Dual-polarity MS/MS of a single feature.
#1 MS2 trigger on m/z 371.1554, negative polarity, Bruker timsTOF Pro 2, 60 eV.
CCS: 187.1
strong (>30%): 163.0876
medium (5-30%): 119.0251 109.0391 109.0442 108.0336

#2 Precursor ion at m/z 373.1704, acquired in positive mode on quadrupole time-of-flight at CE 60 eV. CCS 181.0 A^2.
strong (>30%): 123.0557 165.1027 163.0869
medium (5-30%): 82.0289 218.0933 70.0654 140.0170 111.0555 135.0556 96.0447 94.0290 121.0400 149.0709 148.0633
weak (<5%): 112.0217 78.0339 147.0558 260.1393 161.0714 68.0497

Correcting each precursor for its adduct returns 372.1627 from 371.1554 as [M-H]-; 372.1631 from 373.1704 as [M+H]+.
{"formula": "C19H24N4O2S", "fragments": "from the [M+H]+ precursor, 218.0933 C11H12N3O2+; 165.1027 C9H13N2O+; 163.0869 C9H11N2O+; 123.0557 C6H7N2O+; 82.0289 C4H4NO+", "name": "N-(4-methylthiophen-3-yl)-3-{[2-(pyrrolidin-1-yl)pyridin-3-yl]oxy}pyrrolidine-1-carboxamide", "smiles": "Cc1cscc1NC(=O)N1CCC(Oc2cccnc2N2CCCC2)C1"}
